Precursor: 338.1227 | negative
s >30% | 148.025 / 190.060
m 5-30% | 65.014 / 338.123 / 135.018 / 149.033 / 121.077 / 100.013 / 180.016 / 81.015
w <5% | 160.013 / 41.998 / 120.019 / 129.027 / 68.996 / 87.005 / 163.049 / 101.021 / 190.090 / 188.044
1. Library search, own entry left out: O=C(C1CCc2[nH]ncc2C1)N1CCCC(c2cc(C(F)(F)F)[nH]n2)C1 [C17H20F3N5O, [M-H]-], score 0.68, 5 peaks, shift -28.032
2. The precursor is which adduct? [M-H]-
3. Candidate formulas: C14H27Cl2N3S (-0.9 ppm), C15H16F3N5O (-2.1 ppm), C8H21F3N5O4P (+4.9 ppm); 24 CHNOPSFCl formulas within 5 ppm
4. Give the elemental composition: C15H16F3N5O
5. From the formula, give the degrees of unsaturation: 9
6. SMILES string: Cc1cc(NC(=O)N2CCn3nc(C(F)(F)F)cc3C2)cc(C)n1
7. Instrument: Orbitrap ID-X, MSn scans merged into one pseudo-MS2
8. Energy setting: stepped or merged NCE 20/30/40/60
